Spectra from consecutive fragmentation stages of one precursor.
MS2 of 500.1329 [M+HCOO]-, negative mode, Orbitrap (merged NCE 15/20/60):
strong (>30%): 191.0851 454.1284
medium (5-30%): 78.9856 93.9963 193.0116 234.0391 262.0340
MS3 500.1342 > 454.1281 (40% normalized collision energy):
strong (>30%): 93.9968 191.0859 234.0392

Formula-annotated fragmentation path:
C21H27FN3O6S2- -(CH2O2)-> C20H25FN3O4S2-
- Which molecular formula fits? C20H26FN3O4S2
- Predicted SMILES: O=C1CCC2(c3ccc(F)cc3)SCC(C(=O)N3CCCCC3CNS(C)(=O)=O)N12
